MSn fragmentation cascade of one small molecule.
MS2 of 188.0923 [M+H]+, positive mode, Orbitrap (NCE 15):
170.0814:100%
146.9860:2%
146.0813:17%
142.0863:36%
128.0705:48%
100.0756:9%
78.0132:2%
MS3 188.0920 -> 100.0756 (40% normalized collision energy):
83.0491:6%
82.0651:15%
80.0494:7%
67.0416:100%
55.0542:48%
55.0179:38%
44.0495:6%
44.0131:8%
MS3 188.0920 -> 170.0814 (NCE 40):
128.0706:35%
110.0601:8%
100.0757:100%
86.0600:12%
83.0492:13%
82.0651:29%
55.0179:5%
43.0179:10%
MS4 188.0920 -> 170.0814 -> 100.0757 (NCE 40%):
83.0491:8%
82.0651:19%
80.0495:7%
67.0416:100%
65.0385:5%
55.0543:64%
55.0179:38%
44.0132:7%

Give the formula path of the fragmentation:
C8H14NO4+ -(C3H4O3)-> C5H10NO+
C8H14NO4+ -(H2O)-> C8H12NO3+ -(C3H2O2)-> C5H10NO+
- State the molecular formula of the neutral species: C8H13NO4
- Annotation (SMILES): C(=O)(O)CCC(=O)C(C)NC(C)=O
- Assigned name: Alaremycin 2
